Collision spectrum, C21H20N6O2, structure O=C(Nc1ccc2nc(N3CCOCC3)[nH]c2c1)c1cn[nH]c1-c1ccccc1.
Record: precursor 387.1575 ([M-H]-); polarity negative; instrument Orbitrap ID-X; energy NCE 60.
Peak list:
115.0548, 5
143.0608, 100 "C9H7N2-"
146.0592, 4 "C7H6N4-"
171.0670, 2 "C9H7N4-"
172.0385, 7 "C8H4N4O-"
172.0749, 13 "C9H8N4-"
173.0826, 3 "C9H9N4-"
174.0303, 4
187.0982, 7 "C10H11N4-"
198.0541, 4 "C10H6N4O-"
199.0618, 16 "C10H7N4O-"
199.0981, 5 "C11H11N4-"
213.0775, 23 "C11H9N4O-"
217.1088, 2 "C11H13N4O-"
225.0774, 16 "C12H9N4O-"
243.0881, 3 "C12H11N4O2-"
